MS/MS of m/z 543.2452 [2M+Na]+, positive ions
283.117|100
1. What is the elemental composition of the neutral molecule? C13H16N4O2
2. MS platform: Bruker timsTOF Pro 2
3. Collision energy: 40 eV
4. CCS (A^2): 236.2
